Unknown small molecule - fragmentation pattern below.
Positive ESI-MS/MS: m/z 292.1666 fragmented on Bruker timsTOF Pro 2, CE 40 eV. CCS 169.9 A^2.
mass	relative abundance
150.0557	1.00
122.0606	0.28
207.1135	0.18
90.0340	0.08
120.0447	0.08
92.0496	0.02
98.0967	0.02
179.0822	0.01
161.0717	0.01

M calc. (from [M+H]+): 292.1666 - 1.0073 = 291.1593 Da
16 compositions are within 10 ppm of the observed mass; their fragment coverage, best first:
C15H21N3O3 +3.5 ppm, 100%
C8H21N9OS +1.2 ppm, 90%
C10H22ClN7O +6.5 ppm, 72%
In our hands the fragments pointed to C15H21N3O3: +3.5 ppm, RDBE 7.
Assign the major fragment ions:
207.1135 C11H15N2O2+, loss of C4H7NO
150.0557 C8H8NO2+, loss of C7H14N2O
122.0606 C7H8NO+, loss of C8H14N2O2
120.0447 C7H6NO+, loss of C8H16N2O2
90.0340 C6H4N+, loss of C9H18N2O3
Cleavage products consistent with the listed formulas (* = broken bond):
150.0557 *C(=O)c1cncc(COC)c1
122.0606 *c1cncc(COC)c1
120.0447 *c1cncc(COC)c1
90.0340 *Cc1cncc(*)c1
The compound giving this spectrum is (3S)-3-ethyl-4-[5-(methoxymethyl)pyridine-3-carbonyl]-1,4-diazepan-2-one, C15H21N3O3, SMILES CCC1C(=O)NCCCN1C(=O)c1cncc(COC)c1.
